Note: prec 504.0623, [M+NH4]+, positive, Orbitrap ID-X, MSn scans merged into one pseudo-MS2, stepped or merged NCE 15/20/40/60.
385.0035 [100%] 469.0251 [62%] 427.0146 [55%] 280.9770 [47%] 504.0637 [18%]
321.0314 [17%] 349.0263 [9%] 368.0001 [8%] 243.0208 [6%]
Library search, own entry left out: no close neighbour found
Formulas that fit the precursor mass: C24H20ClO3PS2 (+1.0 ppm), C24H16Cl2O7 (+2.4 ppm), C14H17F6N2O4PS2 (+2.7 ppm), C20H6N8O8 (-4.9 ppm); 271 CHNOPSFCl formulas within 5 ppm
So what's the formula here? C24H16Cl2O7
What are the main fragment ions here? 469.0251 C24H15Cl2O6+; 427.0146 C22H13Cl2O5+; 385.0035 C20H11Cl2O4+
Structural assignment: c1(Cl)cc2c(cc1OC(C)=O)Oc1cc(OC(C)=O)c(Cl)cc1C2c1ccccc1C(=O)O
